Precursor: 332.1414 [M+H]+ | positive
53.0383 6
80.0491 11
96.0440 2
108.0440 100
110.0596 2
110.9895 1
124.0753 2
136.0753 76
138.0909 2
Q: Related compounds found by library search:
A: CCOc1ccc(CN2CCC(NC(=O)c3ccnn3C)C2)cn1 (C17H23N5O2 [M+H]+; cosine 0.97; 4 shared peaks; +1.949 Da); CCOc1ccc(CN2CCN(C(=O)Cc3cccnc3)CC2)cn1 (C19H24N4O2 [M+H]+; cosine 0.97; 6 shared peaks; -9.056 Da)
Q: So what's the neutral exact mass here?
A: 331.1354
Q: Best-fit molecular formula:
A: C17H21N3O2S
Q: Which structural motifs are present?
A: amide; tertiary amine; pyridine; piperazine; thiophene
Q: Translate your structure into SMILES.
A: CCn1cc(CN2CCN(C(=O)c3cccs3)CC2)ccc1=O
Q: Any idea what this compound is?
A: 1-ETHYL-5-{[4-(THIOPHENE-2-CARBONYL)PIPERAZIN-1-YL]METHYL}-1,2-DIHYDROPYRIDIN-2-ONE
Q: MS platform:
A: Orbitrap ID-X
Q: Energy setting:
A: NCE 60
